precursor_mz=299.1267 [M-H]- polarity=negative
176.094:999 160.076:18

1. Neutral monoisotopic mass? 300.1335
2. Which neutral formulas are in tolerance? C14H16N6O2 (+1.7 ppm), C7H21FN8S2 (+8.4 ppm), C14H18F6 (+9.0 ppm); 37 CHNOPSFCl formulas within 10 ppm
3. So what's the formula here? C14H16N6O2
4. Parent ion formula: C14H15N6O2-
5. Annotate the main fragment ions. 176.094 C8H10N5-
6. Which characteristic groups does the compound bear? amide; furan; pyrimidine
7. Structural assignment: Cc1nc2nc(N)nn2c(C)c1CC(=O)NCc1ccco1
8. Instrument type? Bruker timsTOF Pro 2
9. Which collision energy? 20/40/60 eV combined
10. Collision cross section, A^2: 171.9
